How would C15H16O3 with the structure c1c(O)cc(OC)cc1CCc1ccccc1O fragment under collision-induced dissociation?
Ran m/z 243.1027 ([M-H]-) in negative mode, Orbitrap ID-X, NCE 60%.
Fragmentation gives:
{"masses": [93.034, 106.042, 108.021, 122.037, 137.023, 137.060],
 "heights": [0.02, 0.07, 0.02, 1.00, 0.03, 0.14],
 "ann": ["C6H5O-", "C7H6O-", "C6H4O2-", "C7H6O2-", "", "C8H9O2-"]}
